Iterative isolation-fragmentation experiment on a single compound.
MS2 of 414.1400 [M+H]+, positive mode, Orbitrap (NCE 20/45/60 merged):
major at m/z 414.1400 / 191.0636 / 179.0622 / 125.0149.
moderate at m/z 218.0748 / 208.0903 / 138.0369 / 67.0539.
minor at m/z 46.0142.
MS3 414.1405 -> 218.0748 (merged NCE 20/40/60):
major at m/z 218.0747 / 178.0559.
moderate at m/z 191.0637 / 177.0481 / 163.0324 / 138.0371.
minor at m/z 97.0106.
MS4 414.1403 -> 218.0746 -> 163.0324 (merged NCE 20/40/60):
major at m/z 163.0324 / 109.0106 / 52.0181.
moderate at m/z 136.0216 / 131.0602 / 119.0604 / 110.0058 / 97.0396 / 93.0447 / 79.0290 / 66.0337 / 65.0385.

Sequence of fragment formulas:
C22H25ClN3OS+ -(C11H13ClO)-> C11H12N3S+ -(C3H5N)-> C8H7N2S+
formula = C22H24ClN3OS
smiles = Cn1cc(-c2cccs2)nc1CCNC(=O)C1(c2ccc(Cl)cc2)CCCC1
